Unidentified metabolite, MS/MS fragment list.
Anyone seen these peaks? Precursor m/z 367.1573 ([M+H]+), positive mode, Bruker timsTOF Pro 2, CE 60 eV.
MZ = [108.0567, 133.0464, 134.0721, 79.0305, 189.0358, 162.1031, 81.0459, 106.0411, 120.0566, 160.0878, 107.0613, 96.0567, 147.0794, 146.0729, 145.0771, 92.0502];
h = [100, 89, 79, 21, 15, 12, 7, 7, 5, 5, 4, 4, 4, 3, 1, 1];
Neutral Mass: 366.1492
Precursor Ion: C20H20FN4O2+
Fragments: 189.0358 C11H6FO2+, 162.1031 C9H12N3+, 133.0464 C9H6F+
Formula: C20H19FN4O2
Rdbe: 13
Groups: amide, aniline nitrogen, benzene ring, piperidine, furan, pyrimidine, aryl fluoride
Smiles: O=C(NC1CCN(c2ncccn2)CC1)c1ccc(-c2ccccc2F)o1
Name: 5-(2-fluorophenyl)-N-[1-(pyrimidin-2-yl)piperidin-4-yl]furan-2-carboxamide
